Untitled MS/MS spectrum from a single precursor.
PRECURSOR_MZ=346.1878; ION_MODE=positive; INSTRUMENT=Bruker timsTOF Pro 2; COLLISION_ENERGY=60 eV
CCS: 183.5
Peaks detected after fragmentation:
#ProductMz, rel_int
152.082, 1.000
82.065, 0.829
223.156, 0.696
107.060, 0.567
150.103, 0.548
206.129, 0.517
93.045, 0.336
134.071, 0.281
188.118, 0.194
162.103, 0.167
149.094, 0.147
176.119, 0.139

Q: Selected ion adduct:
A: [M+H]+
Q: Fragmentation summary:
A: 223.156 C11H19N4O+, 152.082 C7H10N3O+, 150.103 C8H12N3+, 107.060 C6H7N2+, 82.065 C5H8N+
Q: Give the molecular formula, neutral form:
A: C17H23N5O3
Q: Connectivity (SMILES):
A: CCc1oncc1C(=O)NC1CCN(c2cc(C)nc(CO)n2)CC1
